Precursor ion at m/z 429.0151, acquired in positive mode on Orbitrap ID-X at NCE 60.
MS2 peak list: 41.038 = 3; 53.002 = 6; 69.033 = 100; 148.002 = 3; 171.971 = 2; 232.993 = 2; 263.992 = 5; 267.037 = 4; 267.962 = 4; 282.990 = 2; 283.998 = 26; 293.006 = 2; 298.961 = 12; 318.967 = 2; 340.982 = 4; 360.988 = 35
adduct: [M+H]+
formula: C17H12Cl2F2N4OS
name: BMS-3
smiles: O=C(Nc1ncc(-c2cc(C(F)F)nn2-c2c(Cl)cccc2Cl)s1)C1CC1
